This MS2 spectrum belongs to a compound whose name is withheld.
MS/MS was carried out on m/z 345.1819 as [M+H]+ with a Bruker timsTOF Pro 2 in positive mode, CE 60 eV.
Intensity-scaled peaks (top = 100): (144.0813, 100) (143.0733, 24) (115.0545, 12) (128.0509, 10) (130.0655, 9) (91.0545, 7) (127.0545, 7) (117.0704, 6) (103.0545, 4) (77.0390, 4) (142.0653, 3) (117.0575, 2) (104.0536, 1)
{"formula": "C19H24N2O4", "name": "ethyl 4-hydroxy-1-[2-(3-methyl-1H-indol-1-yl)acetyl]piperidine-4-carboxylate", "smiles": "CCOC(=O)C1(O)CCN(C(=O)Cn2cc(C)c3ccccc32)CC1"}
